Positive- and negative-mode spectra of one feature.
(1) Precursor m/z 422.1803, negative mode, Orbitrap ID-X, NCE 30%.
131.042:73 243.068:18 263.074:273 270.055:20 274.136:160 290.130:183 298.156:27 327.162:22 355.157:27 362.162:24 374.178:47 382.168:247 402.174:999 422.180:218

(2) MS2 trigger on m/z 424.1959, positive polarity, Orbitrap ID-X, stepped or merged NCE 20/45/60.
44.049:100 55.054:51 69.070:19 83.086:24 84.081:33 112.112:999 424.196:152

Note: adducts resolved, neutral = 423.1876 from 422.1803 as [M-H]-, 423.1886 from 424.1959 as [M+H]+.
formula	C20H24F3N5O2
fragments	from the [M+H]+ precursor, 112.112 C7H14N+; 84.081 C5H10N+; 55.054 C4H7+; 44.049 C2H6N+
smiles	CC1CCCCN1CC(=O)Nc1ccc(F)c(NC(=O)c2cnn(C)c2C(F)F)c1
